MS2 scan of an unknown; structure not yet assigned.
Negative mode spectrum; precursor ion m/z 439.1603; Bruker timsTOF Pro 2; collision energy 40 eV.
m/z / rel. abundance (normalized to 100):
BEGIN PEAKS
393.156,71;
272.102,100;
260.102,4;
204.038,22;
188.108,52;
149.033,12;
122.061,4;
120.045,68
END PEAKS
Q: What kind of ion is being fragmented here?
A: [M+HCOO]-
Q: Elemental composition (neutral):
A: C19H21F3N4O2
Q: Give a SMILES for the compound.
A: O=C(NCc1cn(C)nc1C(F)(F)F)C1CCN(C(=O)c2ccccc2)CC1
